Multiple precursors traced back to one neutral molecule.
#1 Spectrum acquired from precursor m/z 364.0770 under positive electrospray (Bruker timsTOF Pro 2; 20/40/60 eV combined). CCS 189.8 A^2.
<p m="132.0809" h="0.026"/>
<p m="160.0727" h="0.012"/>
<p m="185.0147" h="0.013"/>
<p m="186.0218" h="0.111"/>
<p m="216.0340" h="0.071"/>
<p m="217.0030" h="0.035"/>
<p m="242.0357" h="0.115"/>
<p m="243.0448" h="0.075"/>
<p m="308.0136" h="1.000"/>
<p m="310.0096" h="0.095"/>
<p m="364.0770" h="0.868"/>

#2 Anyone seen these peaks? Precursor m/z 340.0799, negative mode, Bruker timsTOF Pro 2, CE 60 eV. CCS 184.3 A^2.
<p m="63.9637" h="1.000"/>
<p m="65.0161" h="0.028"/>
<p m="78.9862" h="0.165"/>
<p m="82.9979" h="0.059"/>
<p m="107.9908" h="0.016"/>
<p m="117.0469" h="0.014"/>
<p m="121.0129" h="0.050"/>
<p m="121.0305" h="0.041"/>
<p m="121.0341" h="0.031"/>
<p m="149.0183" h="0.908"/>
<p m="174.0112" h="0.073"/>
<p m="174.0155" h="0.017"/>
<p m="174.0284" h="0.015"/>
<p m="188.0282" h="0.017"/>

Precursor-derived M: 341.0878 from 364.0770 as [M+Na]+, 341.0872 from 340.0799 as [M-H]-.
Formula: C14H19N3O3S2
Fragments: from the [M-H]- precursor, 174.0112 C8H4N3S-; 149.0183 C7H5N2S-; 121.0341 C4H9O2S-; 78.9862 CH3O2S-; 63.9637 O2S-
Smiles: CC(C)(C)S(=O)(=O)CCNC(=O)c1cc(-c2cccs2)n[nH]1
